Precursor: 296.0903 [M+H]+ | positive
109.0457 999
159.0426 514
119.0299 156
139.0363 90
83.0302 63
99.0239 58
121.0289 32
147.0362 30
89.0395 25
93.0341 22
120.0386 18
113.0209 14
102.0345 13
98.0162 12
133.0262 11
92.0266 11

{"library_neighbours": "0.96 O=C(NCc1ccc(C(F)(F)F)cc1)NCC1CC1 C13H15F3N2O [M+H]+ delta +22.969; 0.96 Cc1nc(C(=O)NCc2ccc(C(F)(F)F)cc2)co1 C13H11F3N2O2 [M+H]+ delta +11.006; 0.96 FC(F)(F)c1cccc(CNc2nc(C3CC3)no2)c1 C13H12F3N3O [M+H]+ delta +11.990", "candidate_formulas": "C12H22ClNOS2 (-0.4 ppm), C11H14N5O3P (-1.4 ppm), C10H18FN3O2S2 (+2.0 ppm), C15H12F3NO2 (+3.4 ppm), C12H19ClFNO2S (+7.2 ppm); 43 CHNOPSFCl formulas within 10 ppm", "formula": "C15H12F3NO2", "fragments": "159.0426 C8H6F3+; 121.0289 C7H5O2+", "smiles": "O=C(NCc1ccc(C(F)(F)F)cc1)c1ccccc1O", "instrument": "Bruker timsTOF Pro 2", "collision_energy": "60 eV"}
